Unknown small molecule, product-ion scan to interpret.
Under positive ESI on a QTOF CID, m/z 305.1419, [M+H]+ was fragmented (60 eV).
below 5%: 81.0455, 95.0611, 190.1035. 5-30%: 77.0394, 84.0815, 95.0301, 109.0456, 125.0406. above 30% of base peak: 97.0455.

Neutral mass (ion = [M+H]+): 305.1419 - 1.0073 = 304.1346 Da.
Elemental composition C15H17FN4O2 (+3.5 ppm, RDBE 9), picked from 35 formulas within 10 ppm.
Working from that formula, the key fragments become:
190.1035 C12H13FN+, loss of C3H5N3O2
125.0406 C7H6FO+, loss of C8H12N4O
109.0456 C7H6F+, loss of C8H12N4O2; fluorobenzyl
97.0455 C6H6F+, loss of C9H12N4O2
95.0301 C6H4F+, loss of C9H14N4O2
84.0815 C5H10N+, loss of C10H8FN3O2; tetrahydropyridinium (piperidine type)
Substructures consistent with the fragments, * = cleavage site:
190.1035 *C1CCCN(C(*)c2ccc(F)cc2)C1
109.0456 *C(*)c1ccc(F)cc1
97.0455 *c1ccc(F)cc1
95.0301 *c1ccc(F)cc1
Identification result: 2-(4-fluorophenyl)-2-[3-(1H-1,2,3-triazol-1-yl)piperidin-1-yl]acetic acid (C15H17FN4O2) with SMILES O=C(O)C(c1ccc(F)cc1)N1CCCC(n2ccnn2)C1.
